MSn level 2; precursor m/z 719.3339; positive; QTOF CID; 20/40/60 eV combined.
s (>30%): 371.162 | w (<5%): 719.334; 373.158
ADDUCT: [2M+Na]+
NEUTRAL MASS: 348.1719
FORMULA: C15H28N2O5S
